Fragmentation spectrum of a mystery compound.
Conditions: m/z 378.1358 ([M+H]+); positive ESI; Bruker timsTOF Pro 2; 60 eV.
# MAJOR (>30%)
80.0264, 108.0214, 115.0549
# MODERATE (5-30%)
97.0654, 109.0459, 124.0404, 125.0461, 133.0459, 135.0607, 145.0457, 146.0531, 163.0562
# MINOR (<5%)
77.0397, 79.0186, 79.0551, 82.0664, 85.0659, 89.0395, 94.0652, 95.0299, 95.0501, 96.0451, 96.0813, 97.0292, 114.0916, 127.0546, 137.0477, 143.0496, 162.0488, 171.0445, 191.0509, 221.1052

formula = C19H20FNO6
smiles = O=C(NC(C(=O)O)C1CCCOC1)c1ccc(COc2ccc(F)cc2)o1
